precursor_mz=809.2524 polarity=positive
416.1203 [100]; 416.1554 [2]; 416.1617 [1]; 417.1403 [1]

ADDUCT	[2M+Na]+
FORMULA	C19H18F3N3O3
PRECURSOR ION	C38H36F6N6NaO6+
INSTRUMENT	Bruker timsTOF Pro 2
COLLISION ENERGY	20/40/60 eV combined
CCS	277.1
